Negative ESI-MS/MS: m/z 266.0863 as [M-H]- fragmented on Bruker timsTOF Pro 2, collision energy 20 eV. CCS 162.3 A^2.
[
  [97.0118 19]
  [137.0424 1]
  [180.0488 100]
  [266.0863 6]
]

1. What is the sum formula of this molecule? C13H17NO3S
2. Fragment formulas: 180.0488 C9H10NOS-; 97.0118 C5H5S-
3. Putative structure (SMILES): Cc1cscc1C(=O)N(CC(C)C(=O)O)C1CC1
